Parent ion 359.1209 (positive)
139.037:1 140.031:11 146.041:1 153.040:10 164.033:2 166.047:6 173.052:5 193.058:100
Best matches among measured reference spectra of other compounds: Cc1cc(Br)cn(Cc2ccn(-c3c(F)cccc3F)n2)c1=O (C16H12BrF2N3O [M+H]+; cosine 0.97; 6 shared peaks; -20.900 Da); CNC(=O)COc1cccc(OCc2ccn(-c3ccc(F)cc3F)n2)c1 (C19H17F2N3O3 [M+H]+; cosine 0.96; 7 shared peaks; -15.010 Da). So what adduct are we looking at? [M+H]+. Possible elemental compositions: C12H22ClF2N4O2P (-0.2 ppm), C19H16F2N2O3 (+2.0 ppm), C12H27N2O4PS2 (-3.8 ppm), C16H23ClN2O3S (+5.1 ppm), C10H19F5N2O6 (-7.6 ppm); 100 CHNOPSFCl formulas within 10 ppm. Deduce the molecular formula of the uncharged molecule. C19H16F2N2O3. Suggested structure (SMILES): C(Oc1ccc2c(c1)OCCCO2)c1ccn(-c2c(F)cccc2F)n1. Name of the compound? 1-(2,6-difluorophenyl)-3-[(3,4-dihydro-2H-1,5-benzodioxepin-7-yloxy)methyl]-1H-pyrazole. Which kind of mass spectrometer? Bruker timsTOF Pro 2. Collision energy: 40 eV. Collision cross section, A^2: 182.8.
